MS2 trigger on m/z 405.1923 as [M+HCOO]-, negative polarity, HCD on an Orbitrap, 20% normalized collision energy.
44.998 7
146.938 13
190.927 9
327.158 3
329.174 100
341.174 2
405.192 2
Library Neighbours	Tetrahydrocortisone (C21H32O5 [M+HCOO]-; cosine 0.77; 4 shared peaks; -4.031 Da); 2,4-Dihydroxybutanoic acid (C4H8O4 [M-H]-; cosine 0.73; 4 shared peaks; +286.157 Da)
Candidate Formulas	C21H28O5 (+1.2 ppm), C14H25F5N4O (-2.1 ppm), C16H28F4O4 (+4.8 ppm); 26 CHNOPSFCl formulas within 5 ppm
Formula	C21H28O5
Fragments	329.174 C20H25O4-
Name	prednisolone
Smiles	C12CCC(O)(C(=O)CO)C1(C)CC(O)C1C2CCC2=CC(=O)C=CC21C
